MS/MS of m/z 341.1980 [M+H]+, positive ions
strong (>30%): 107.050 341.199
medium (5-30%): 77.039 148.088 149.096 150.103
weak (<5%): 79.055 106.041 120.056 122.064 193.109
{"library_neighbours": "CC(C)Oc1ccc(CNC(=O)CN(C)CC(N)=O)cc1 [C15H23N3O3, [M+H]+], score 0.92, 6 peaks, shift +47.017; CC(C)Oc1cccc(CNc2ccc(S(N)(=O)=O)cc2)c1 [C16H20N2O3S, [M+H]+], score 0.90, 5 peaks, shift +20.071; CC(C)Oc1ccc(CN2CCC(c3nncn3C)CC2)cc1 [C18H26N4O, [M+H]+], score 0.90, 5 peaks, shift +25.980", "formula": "C19H24N4O2", "fragments": "150.103 C8H12N3+, 149.096 C10H13O+, 148.088 C8H10N3+, 107.050 C7H7O+, 77.039 C6H5+", "smiles": "CC(C)Oc1ccc(CNC(=O)c2ccnc(N3CCCC3)n2)cc1", "instrument": "Bruker timsTOF Pro 2", "collision_energy": "20/40/60 eV combined", "ccs": "197.7"}
